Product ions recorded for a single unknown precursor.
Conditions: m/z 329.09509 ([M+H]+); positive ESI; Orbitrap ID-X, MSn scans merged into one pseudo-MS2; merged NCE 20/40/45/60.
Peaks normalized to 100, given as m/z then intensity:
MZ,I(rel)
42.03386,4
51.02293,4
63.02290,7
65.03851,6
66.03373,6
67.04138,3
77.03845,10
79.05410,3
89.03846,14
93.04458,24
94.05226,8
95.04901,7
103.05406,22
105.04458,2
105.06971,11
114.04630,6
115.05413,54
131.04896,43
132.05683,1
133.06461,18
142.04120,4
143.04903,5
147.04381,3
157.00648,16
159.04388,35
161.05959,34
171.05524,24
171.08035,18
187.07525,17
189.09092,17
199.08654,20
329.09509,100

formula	C17H16N2O3S
groups	sulfonamide; benzene ring; pyridine
smiles	CCOc1ccc2cc(S(=O)(=O)Nc3ccncc3)ccc2c1
